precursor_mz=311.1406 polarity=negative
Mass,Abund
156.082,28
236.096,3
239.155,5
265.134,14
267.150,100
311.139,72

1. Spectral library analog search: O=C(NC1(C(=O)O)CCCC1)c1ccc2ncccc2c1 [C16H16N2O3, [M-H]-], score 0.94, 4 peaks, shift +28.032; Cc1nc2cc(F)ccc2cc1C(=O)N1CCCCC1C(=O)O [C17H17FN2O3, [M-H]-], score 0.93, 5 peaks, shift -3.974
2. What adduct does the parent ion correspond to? [M-H]-
3. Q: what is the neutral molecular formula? C18H20N2O3
4. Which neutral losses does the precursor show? CO2 (carbon dioxide) to 267.150, CH2O2 (formic acid (or H2O + CO)) to 265.134
5. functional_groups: carboxylic acid; amide; benzene ring; pyridine; piperidine
6. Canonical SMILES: Cc1ccc2nc(C)c(C(=O)N3CCCCC3C(=O)O)cc2c1
7. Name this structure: 1-(2,6-dimethylquinoline-3-carbonyl)piperidine-2-carboxylic acid
8. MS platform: Bruker timsTOF Pro 2
9. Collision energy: 20/40/60 eV combined
10. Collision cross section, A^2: 180.4
